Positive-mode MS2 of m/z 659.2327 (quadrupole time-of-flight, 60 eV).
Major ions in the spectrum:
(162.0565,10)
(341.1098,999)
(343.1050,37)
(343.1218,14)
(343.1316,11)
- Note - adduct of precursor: [2M+Na]+
- Mass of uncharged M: 318.1214
- What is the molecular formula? C14H20F2N2O2S
- Proposed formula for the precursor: C28H40F4N4NaO4S2+
